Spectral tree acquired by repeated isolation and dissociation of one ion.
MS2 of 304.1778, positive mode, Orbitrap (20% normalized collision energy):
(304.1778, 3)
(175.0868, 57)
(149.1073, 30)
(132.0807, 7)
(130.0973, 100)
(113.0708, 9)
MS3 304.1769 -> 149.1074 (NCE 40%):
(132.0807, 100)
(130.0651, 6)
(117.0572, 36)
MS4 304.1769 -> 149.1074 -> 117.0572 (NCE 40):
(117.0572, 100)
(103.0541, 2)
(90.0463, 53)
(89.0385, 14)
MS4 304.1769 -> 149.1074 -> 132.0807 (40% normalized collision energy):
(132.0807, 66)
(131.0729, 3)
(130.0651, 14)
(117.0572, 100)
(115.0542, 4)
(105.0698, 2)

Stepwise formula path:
C15H22N5O2+ -(C6H9N3O2)-> C9H13N2+ -(CH6N)-> C8H7N+
C15H22N5O2+ -(C6H9N3O2)-> C9H13N2+ -(H3N)-> C9H10N+
1. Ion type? [M+H]+
2. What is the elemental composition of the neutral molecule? C15H21N5O2
3. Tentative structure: O=C(NCCN1CCNC1=O)NC1CCCc2cccnc21
